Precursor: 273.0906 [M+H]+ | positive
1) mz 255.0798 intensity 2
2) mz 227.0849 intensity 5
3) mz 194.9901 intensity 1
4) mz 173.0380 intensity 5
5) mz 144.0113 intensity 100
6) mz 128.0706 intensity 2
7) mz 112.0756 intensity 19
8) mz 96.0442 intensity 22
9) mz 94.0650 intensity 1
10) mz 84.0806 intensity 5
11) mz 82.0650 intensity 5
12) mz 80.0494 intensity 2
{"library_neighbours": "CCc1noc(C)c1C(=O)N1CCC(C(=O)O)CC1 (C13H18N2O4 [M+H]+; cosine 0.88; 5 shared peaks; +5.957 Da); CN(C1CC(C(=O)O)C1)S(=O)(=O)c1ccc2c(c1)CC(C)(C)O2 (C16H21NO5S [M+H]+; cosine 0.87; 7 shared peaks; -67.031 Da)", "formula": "C11H16N2O4S", "fragments": "144.0113 C5H6NO2S+; 112.0756 C6H10NO+; 96.0442 C5H6NO+", "diagnostic_ions": "84.0806 = tetrahydropyridinium (piperidine type)", "smiles": "Cn1ccc(S(=O)(=O)N2CCC(C(=O)O)CC2)c1", "instrument": "Orbitrap ID-X", "collision_energy": "NCE 30"}
